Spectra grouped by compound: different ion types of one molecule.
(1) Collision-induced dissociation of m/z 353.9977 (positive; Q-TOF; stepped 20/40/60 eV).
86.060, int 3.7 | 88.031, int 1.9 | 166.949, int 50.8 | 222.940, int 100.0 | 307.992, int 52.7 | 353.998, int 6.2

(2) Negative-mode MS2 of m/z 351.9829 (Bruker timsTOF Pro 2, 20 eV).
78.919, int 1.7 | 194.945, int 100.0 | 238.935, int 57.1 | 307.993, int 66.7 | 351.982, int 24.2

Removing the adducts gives 352.9904 from 353.9977 as [M+H]+; 352.9902 from 351.9829 as [M-H]-.
{"formula": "C14H12BrNO5", "fragments": "from the [M+H]+ precursor, 307.992 C13H11BrNO3+, 222.940 C9H4BrO2+, 166.949 C7H4Br+, 86.060 C4H8NO+", "name": "4-(7-bromo-1-benzofuran-2-carbonyl)morpholine-3-carboxylic acid", "smiles": "c1cc(Br)c2oc(C(=O)N3CCOCC3C(=O)O)cc2c1"}
